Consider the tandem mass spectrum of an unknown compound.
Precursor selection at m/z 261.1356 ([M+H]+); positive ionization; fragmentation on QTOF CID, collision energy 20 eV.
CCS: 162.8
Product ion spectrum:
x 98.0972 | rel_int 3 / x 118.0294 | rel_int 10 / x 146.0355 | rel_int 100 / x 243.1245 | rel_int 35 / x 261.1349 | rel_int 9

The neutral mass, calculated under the [M+H]+ assumption, is 261.1356 - 1.0073 = 260.1283 Da.
12 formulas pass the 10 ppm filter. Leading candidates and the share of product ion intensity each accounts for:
C10H17FN4O3 -0.6 ppm, 100%
C11H21N2O3P -2.5 ppm, 93%
C13H16N4O2 +3.8 ppm, 100%
Candidate C13H16N4O2 preferred (+3.8 ppm, RDBE 8); candidates such as C10H17FN4O3 achieve the same coverage only with more heteroatom kinds.
Product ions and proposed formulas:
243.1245 C13H15N4O+, loss of water (H2O)
146.0355 C7H4N3O+, loss of C6H13NO
98.0972 C6H12N+, loss of C7H5N3O2
Here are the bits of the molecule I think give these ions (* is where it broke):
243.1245 *C1(CC)CCN(C(=O)c2ccc3[nH]nnc3c2)C1
146.0355 *C(=O)c1ccc2[nH]nnc2c1
98.0972 *N1CCC(*)(CC)C1
This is 1-(1H-1,2,3-benzotriazole-5-carbonyl)-3-ethylpyrrolidin-3-ol (C13H16N4O2): OC1(CC)CCN(C(=O)c2ccc3[nH]nnc3c2)C1
